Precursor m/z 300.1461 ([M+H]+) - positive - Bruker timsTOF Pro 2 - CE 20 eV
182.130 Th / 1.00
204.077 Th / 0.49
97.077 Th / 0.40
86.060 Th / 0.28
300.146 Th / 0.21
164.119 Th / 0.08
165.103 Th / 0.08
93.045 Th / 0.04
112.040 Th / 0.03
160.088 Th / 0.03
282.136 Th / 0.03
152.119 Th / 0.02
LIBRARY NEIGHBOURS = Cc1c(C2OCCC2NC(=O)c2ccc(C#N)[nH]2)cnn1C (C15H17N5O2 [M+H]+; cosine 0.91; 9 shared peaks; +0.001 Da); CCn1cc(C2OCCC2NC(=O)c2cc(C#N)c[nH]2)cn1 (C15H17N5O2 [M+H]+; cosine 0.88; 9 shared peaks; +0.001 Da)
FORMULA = C15H17N5O2
SMILES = Cc1c(C2OCCC2NC(=O)c2cc(C#N)c[nH]2)cnn1C
NAME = 4-cyano-N-[(2R,3S)-2-(1,5-dimethyl-1H-pyrazol-4-yl)oxolan-3-yl]-1H-pyrrole-2-carboxamide
